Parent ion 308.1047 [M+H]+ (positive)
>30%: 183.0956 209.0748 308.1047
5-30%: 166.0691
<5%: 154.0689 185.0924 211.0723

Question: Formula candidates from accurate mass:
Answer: C12H16F3N3OS (+2.6 ppm), C17H13F4N (-3.2 ppm), C12H19F2N3S2 (-4.6 ppm), C12H14ClN7O (+8.4 ppm); 48 CHNOPSFCl formulas within 10 ppm
Question: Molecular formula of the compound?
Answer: C12H16F3N3OS
Question: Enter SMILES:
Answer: O=C(NCCc1nc2c(s1)CCCC2)NCC(F)(F)F
Question: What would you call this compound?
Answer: 1-[2-(4,5,6,7-tetrahydro-1,3-benzothiazol-2-yl)ethyl]-3-(2,2,2-trifluoroethyl)urea
Question: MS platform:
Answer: Bruker timsTOF Pro 2
Question: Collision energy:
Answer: 20 eV
Question: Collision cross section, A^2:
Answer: 165.2
